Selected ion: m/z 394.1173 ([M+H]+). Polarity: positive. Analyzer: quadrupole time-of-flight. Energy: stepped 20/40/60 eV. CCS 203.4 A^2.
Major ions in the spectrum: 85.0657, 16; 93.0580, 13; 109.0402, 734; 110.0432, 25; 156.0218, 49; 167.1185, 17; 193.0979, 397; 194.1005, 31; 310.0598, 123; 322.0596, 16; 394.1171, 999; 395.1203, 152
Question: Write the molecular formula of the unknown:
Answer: C18H20ClN3O5
Question: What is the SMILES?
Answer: C1CC(n2ncc(C(=O)Nc3ccc(OCC(=O)O)c(Cl)c3)c2C)CCO1
Question: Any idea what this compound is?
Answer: 2-{2-chloro-4-[5-methyl-1-(oxan-4-yl)-1H-pyrazole-4-amido]phenoxy}acetic acid
